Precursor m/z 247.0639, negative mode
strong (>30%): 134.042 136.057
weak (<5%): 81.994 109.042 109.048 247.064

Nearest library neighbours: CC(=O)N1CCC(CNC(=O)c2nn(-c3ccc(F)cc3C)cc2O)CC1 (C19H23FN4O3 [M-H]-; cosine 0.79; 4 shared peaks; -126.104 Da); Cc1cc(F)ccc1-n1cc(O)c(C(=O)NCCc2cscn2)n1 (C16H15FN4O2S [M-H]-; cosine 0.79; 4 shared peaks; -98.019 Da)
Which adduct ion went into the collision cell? [M-H]-
Which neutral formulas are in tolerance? C11H9FN4O2 (+0.9 ppm), C7H14F2O7 (+1.7 ppm), C10H16O5S (-2.7 ppm), C8H15F3O3S (+7.2 ppm), C14H16S2 (+7.4 ppm); 22 CHNOPSFCl formulas within 10 ppm
What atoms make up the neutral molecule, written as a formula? C11H9FN4O2
Main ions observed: 136.057 C8H7FN-; 134.042 C8H5FN-
Structure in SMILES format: O=C(c1nc(=O)[nH][nH]1)N1CCc2ccc(F)cc21
What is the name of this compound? 5-(6-fluoro-2,3-dihydro-1H-indole-1-carbonyl)-2,3-dihydro-1H-1,2,4-triazol-3-one
Which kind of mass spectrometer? Bruker timsTOF Pro 2
Which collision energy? 40 eV
CCS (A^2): 154.5
